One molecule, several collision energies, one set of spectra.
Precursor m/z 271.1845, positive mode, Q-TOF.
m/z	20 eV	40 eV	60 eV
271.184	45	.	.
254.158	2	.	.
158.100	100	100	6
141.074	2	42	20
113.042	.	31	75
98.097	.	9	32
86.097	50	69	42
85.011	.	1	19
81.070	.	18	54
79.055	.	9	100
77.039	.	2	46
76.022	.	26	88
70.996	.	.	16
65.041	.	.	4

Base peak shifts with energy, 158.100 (C8H16NS+) first, then 79.055 (C6H7+) at the top of the ramp.
Anyone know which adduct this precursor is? [M+H]+. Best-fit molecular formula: C14H26N2OS. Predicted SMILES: CC(C)CC(N)C(=O)N1CCSC2CCCCC21.
